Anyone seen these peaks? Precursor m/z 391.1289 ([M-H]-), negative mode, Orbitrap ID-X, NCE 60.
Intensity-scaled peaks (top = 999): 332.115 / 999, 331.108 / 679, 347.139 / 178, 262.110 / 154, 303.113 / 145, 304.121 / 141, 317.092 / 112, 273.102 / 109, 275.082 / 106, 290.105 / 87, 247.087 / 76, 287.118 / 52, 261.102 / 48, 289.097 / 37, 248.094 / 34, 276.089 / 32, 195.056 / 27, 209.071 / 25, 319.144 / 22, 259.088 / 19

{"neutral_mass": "392.1372", "precursor_ion": "C22H19N2O5-", "fragments": "347.139 C21H19N2O3-; 332.115 C20H16N2O3-; 331.108 C20H15N2O3-", "neutral_losses": "CO2 (carbon dioxide) to 347.139", "formula": "C22H20N2O5", "rdbe": "14", "class": "Camptothecins", "groups": "lactone; phenol; alcohol; benzene ring; pyridine", "smiles": "CCc1c2c(nc3ccc(O)cc13)-c1cc3c(c(=O)n1C2)COC(=O)C3(O)CC", "name": "7-Ethyl-10-hydroxycamptothecin"}
